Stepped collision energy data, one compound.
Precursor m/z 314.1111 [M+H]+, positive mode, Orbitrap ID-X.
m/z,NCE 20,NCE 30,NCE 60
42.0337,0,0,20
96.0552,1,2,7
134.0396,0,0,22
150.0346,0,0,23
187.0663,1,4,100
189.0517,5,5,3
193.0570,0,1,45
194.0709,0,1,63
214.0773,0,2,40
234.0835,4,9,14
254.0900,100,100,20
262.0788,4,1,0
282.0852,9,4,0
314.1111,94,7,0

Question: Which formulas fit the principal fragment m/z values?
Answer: 254.0900 C12H11F3N3+, 234.0835 C12H10F2N3+, 194.0709 C12H8N3+, 42.0337 C2H4N+
Question: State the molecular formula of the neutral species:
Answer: C14H14F3N3O2
Question: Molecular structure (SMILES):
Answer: COC(C(=O)Nc1cnn(C)c1)c1ccccc1C(F)(F)F
